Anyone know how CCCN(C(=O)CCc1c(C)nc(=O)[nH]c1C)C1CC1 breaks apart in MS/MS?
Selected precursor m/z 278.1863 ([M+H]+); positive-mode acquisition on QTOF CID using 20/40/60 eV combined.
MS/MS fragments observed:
INTENSE (30-100%)	137.0718, 179.0823, 278.1870
MODERATE (5-30%)	100.1129
FAINT (0-5%)	94.0662, 95.0620, 96.0454, 109.0772, 151.0875
